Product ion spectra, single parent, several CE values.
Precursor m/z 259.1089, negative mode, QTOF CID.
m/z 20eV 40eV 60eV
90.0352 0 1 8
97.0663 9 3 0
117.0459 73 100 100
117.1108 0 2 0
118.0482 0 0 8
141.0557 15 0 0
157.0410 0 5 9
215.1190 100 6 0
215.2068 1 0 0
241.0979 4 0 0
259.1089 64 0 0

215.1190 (C13H15N2O-) dominates at low energy and 117.0459 (C7H5N2-) at high energy.
Adduct: [M-H]-
Formula: C14H16N2O3
Smiles: CC(C)(CC(=O)O)CC(=O)Nc1cccc(C#N)c1
